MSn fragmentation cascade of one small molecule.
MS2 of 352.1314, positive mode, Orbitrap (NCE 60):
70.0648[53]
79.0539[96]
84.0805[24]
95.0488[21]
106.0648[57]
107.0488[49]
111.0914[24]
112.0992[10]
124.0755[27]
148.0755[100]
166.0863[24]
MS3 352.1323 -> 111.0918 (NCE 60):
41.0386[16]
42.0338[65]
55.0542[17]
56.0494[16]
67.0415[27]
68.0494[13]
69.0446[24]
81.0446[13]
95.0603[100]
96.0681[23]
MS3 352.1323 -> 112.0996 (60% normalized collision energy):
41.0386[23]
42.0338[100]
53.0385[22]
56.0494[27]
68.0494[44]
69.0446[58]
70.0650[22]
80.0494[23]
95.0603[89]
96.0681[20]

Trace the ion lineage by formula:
C16H22N3O4S+ -(C10H11NO4S)-> C6H11N2+
C16H22N3O4S+ -(C10H10NO4S)-> C6H12N2+
- Fragmented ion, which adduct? [M+H]+
- Formula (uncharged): C16H21N3O4S
- SMILES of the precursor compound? O=S(=O)(c1ccc(C)c(NC(C)=O)c1)N1CCN(C2CC2)C(=O)C1
